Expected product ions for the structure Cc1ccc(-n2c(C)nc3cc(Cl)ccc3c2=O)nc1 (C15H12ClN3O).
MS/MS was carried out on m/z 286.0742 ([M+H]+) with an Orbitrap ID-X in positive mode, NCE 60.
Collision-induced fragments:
65.0383	55
79.0540	5
92.0492	33	C6H6N+
106.0649	5
110.0598	88
124.0755	31
126.0103	12
133.0759	4	C8H9N2+
135.0551	6
142.0524	3	C9H6N2+
150.0104	12
154.0053	61
164.0009	10
177.0214	100	C9H6ClN2+
178.0054	5	C9H5ClNO+
206.0840	5
210.0789	3
245.0480	7
269.0483	8	C15H10ClN2O+
286.0750	5	C15H13ClN3O+
